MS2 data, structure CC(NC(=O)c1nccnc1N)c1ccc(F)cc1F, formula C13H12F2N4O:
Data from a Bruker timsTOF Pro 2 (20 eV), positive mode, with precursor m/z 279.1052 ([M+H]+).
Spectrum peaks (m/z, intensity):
279.106 100 C13H13F2N4O+
141.052 95 C8H7F2+
139.062 62 C5H7N4O+
122.035 51 C5H4N3O+
94.040 12 C4H4N3+
165.077 4 C7H9N4O+
259.099 3 C13H12FN4O+
96.056 3 C4H6N3+
121.046 3
